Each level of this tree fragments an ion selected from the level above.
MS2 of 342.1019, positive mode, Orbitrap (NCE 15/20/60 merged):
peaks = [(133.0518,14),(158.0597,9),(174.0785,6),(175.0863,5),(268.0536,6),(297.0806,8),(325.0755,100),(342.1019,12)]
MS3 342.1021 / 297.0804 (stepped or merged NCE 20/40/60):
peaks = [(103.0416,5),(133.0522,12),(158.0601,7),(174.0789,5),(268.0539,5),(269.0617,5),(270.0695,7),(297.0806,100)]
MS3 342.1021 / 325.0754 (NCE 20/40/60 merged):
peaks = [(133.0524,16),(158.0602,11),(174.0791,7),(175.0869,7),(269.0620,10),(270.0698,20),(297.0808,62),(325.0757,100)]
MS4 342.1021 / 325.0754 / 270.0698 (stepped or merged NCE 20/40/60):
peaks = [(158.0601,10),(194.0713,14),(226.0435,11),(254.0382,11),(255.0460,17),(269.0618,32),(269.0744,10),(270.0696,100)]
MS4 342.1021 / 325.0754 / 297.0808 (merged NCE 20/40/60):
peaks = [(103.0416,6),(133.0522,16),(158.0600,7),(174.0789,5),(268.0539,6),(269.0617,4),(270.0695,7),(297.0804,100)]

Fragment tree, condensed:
C16H16N5O2S+, minus CH3NO gives C15H13N4OS+
C16H16N5O2S+, minus H3N gives C16H13N4O2S+, minus C2HNO gives C14H12N3OS+
C16H16N5O2S+, minus H3N gives C16H13N4O2S+, minus CO gives C15H13N4OS+
Give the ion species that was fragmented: [M+H]+. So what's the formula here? C16H15N5O2S. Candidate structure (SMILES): n1nc(-n2nccc2-c2ccc(OC)cc2)ccc1SCC(N)=O.
